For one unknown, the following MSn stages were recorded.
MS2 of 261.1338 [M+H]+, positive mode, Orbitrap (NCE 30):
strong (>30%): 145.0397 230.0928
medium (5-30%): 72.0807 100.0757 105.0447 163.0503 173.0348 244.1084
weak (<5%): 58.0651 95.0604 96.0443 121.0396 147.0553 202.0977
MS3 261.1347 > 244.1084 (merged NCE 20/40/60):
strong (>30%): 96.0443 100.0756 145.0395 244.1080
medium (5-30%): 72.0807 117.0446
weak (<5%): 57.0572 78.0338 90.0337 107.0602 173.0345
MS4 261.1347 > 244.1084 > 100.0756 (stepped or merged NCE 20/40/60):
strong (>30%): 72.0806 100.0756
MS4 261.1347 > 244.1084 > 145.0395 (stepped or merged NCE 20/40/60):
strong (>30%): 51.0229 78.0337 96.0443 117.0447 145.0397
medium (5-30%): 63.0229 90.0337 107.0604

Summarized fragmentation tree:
C13H17N4O2+ -(H3N)-> C13H14N3O2+ -(C8H4N2O)-> C5H10NO+
C13H17N4O2+ -(H3N)-> C13H14N3O2+ -(C5H9NO)-> C8H5N2O+
What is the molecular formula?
C13H16N4O2
Report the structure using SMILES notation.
CNC(C)CNC(=O)c1cc(-c2ccccn2)no1
